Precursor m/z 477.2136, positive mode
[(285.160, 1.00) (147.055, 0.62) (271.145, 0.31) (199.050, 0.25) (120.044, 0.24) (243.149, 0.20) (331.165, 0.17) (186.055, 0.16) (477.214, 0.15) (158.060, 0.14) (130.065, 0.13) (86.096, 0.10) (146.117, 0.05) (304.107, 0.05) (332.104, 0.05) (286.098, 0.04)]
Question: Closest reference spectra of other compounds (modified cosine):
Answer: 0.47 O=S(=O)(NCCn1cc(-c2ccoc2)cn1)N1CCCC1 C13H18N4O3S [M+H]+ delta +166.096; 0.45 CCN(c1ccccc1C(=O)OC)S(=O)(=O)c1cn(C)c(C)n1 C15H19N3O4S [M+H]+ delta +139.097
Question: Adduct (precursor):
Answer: [M+H]+
Question: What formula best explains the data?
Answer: C26H28N4O5
Question: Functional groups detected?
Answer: ester; lactam; alcohol; methoxy; secondary amine; benzene ring; pyrimidine
Question: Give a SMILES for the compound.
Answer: COC(=O)C(CC1(O)c2ccccc2N2C(=O)C(CC(C)C)NC21)n1cnc2ccccc2c1=O
Question: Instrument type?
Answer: Orbitrap ID-X
Question: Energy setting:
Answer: NCE 30%
